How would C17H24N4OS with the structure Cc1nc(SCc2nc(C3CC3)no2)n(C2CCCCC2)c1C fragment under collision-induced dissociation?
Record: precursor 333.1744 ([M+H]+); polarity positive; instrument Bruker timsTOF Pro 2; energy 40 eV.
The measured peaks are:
95.0608: I = 2
97.0764: I = 4
127.0332: I = 100
128.0407: I = 46
129.0397: I = 12
141.0490: I = 18
169.0438: I = 36
171.0406: I = 2
251.0965: I = 8
Ion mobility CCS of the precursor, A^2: 181.8
